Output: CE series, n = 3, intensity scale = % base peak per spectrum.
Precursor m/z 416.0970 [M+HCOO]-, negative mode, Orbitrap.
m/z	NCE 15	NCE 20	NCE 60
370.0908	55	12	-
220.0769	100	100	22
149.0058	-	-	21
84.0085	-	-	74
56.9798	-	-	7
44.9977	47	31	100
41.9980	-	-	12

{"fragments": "370.0908 C20H17FNO3S-; 84.0085 C3H2NO2-; 41.9980 CNO-", "formula": "C20H18FNO3S", "smiles": "O=C(NCC(O)c1ccc(-c2ccco2)s1)C1(c2ccc(F)cc2)CC1"}
